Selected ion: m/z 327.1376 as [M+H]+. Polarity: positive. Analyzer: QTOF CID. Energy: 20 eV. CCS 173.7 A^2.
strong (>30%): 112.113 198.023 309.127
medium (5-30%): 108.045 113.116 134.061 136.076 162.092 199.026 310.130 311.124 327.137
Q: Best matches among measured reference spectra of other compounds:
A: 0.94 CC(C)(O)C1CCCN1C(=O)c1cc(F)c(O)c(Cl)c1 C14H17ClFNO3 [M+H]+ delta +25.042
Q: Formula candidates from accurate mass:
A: C15H22N2O4S (+0.9 ppm), C13H24FO6P (+2.7 ppm), C12H20F2N2O6 (+4.2 ppm), C13H25ClFN2O2P (-7.0 ppm), C13H21F3N2O2S (+8.4 ppm); 53 CHNOPSFCl formulas within 10 ppm
Q: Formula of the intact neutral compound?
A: C15H22N2O4S
Q: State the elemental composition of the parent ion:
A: C15H23N2O4S+
Q: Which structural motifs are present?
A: amide, alcohol, sulfonamide, benzene ring, piperidine
Q: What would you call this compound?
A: N-(4-{[2-(1-hydroxyethyl)piperidin-1-yl]sulfonyl}phenyl)acetamide
Q: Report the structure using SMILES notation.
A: CC(=O)Nc1ccc(S(=O)(=O)N2CCCCC2C(C)O)cc1
